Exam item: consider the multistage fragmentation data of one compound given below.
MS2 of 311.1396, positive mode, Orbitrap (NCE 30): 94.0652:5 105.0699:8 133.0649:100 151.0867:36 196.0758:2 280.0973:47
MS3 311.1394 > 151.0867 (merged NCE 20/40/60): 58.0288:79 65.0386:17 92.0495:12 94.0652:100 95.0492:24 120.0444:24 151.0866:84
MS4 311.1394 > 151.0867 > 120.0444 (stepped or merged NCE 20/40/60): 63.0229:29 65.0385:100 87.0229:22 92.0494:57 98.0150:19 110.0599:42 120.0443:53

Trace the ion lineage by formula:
C18H19N2O3+ -(C10H8O2)-> C8H11N2O+ -(CH5N)-> C7H6NO+
Question: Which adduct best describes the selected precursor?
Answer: [M+H]+
Question: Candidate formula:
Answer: C18H18N2O3
Question: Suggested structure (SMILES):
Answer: CNC(=O)c1cccc(NC(=O)C2CCOc3ccccc32)c1
